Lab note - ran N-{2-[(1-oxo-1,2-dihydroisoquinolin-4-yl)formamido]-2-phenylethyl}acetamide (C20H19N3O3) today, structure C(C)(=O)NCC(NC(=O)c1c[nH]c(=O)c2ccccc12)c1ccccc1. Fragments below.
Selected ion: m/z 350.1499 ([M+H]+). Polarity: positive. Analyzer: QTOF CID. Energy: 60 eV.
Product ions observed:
[
(77.0385 3) = C6H5+
(89.0385 35) = C7H5+
(93.0699 5) = C7H9+
(103.0544 20) = C8H7+
(116.0497 6) = C8H6N+
(117.0339 6) = C8H5O+
(120.0811 100) = C8H10N+
(144.0450 22) = C9H6NO+
(172.0399 17) = C10H6NO2+
]
CCS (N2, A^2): 184.5
